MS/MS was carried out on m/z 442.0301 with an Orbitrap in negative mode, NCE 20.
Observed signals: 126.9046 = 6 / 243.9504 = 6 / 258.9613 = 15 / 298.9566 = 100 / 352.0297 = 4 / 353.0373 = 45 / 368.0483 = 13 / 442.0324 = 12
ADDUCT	[M-H]-
FORMULA	C20H15Cl2N5OS
SMILES	Nn1c(SCC(=O)Nc2ccc3ccccc3c2)nnc1-c1ccc(Cl)c(Cl)c1
